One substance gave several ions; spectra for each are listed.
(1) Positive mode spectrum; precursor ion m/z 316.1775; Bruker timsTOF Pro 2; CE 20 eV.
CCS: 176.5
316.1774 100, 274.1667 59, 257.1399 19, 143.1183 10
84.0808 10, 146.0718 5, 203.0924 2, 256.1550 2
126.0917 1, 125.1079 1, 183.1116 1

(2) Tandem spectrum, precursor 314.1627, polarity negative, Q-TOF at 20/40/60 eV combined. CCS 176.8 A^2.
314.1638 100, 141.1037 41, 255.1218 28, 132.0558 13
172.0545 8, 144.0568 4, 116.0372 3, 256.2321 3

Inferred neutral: 315.1702 from 316.1775 as [M+H]+, 315.1700 from 314.1627 as [M-H]-
Question: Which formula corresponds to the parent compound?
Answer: C16H21N5O2
Question: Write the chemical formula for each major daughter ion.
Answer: from the [M-H]- precursor, 144.0568 C8H6N3-; 141.1037 C7H13N2O-; 132.0558 C7H6N3-; 116.0372 C7H4N2-
Question: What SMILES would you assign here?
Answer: C1C(NC(C)=O)CCCN1C(=O)Cn1cc(-n2cccc2)cn1
Question: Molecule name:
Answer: N-(1-{2-[4-(1H-pyrrol-1-yl)-1H-pyrazol-1-yl]acetyl}piperidin-3-yl)acetamide
